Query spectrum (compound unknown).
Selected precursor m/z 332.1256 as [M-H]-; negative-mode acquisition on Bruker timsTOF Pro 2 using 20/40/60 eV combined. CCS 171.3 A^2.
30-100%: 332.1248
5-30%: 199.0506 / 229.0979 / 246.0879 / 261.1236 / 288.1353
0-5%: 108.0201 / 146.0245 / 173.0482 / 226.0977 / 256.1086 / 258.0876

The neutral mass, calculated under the [M-H]- assumption, is 332.1256 + 1.0073 = 333.1329 Da.
Against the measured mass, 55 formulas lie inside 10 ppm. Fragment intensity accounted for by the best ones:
C16H19N3O5 +1.2 ppm, 100%
C10H20N7O4P +4.3 ppm, 100%
C14H16FN7O2 -6.2 ppm, 100%
Result: C16H19N3O5 (+1.2 ppm, RDBE 9). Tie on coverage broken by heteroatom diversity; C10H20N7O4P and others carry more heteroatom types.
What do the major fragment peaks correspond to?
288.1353 C15H18N3O3-, loss of carbon dioxide (CO2)
256.1086 C14H14N3O2-, loss of C2H4O3
246.0879 C12H12N3O3-, loss of C4H6O2
199.0506 C11H7N2O2-, loss of C5H11NO3
Compound: COc1ccc(C(=O)Nc2cnn(C(C)(C)C(=O)O)c2)c(OC)c1; Formula: C16H19N3O5
